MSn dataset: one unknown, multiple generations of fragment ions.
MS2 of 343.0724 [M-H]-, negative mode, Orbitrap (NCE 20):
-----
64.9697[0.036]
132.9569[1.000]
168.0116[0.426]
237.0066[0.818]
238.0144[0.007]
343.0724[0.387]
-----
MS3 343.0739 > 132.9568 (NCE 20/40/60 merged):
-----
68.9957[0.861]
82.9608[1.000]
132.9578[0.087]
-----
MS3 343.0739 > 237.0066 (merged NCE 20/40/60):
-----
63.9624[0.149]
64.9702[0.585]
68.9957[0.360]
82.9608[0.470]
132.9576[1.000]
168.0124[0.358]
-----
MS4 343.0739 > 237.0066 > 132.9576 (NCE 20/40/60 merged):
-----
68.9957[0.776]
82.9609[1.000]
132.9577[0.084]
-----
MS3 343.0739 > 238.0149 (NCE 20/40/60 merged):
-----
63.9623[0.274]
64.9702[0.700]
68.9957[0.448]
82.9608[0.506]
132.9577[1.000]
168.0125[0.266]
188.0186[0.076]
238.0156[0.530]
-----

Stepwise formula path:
C15H14F3N2O2S- -(C14H14N2)-> CF3O2S-
Top-ranked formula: C15H15F3N2O2S
Resolved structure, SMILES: NC(c1ccccc1)C(NS(=O)(=O)C(F)(F)F)c1ccccc1
